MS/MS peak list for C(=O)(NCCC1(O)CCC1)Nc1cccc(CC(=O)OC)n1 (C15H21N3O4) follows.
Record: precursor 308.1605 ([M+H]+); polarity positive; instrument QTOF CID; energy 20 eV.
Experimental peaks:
- +++ over 30%: 193.0613 [C9H9N2O3+]; 210.0879 [C9H12N3O3+]; 222.0879 [C10H12N3O3+]
- ++ 5 to 30%: 116.1075 [C6H14NO+]; 161.0350 [C8H5N2O2+]; 167.0822 [C8H11N2O2+]; 290.1505 [C15H20N3O3+]; 308.1611 [C15H22N3O4+]
CCS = 175.5
